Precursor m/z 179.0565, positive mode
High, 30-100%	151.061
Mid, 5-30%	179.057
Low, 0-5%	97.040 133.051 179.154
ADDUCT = [M+H]+
NEUTRAL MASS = 178.0491
CANDIDATE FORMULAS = C7H6N4O2 (+0.8 ppm), C7H14OS2 (+3.5 ppm)
FORMULA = C7H6N4O2
SMILES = O=C(O)Cc1nc2ncccn2n1
INSTRUMENT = Orbitrap ID-X
COLLISION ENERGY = 30% (normalized)
